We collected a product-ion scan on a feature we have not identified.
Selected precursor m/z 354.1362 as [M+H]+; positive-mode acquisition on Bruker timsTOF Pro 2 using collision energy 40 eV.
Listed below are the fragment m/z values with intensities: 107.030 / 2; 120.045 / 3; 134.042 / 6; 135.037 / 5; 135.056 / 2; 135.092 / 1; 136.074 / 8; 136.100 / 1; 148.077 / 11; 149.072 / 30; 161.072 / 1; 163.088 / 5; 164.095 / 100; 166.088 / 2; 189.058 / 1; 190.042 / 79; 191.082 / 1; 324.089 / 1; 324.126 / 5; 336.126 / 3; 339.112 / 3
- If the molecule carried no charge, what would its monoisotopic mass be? 353.1288
- Precursor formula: C18H17FN5O2+
- Note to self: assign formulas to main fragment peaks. 324.126 C17H15FN5O+; 190.042 C9H5FN3O+
- What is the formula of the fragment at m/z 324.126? C17H15FN5O+
- Loss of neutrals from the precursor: CH2O (formaldehyde) to 324.126
- Identify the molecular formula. C18H16FN5O2
- Note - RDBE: 13
- Does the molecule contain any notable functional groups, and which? amide; aniline nitrogen; benzene ring; aryl fluoride
- Please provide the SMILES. CN1CCOc2ccc(NC(=O)c3cnn(-c4ccc(F)cc4)n3)cc21
